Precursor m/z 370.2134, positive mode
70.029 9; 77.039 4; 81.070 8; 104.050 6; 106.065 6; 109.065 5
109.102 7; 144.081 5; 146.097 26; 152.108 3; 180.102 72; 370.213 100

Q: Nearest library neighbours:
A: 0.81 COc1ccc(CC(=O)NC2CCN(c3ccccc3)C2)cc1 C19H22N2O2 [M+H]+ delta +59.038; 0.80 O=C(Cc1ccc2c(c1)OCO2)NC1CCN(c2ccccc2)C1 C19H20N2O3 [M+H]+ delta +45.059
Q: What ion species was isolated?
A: [M+H]+
Q: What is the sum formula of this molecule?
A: C21H27N3O3
Q: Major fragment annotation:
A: 180.102 C10H14NO2+, 146.097 C10H12N+, 144.081 C10H10N+, 109.065 C7H9O+, 106.065 C7H8N+, 104.050 C7H6N+, 81.070 C6H9+, 70.029 C3H4NO+
Q: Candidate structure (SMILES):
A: C1(=O)C2CCCCC2C(=O)N1C(C)C(=O)NC1CCN(c2ccccc2)C1
Q: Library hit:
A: 2-(1,3-dioxo-octahydro-1H-isoindol-2-yl)-N-(1-phenylpyrrolidin-3-yl)propanamide
Q: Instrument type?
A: Bruker timsTOF Pro 2
Q: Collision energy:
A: stepped 20/40/60 eV
Q: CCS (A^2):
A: 192.4
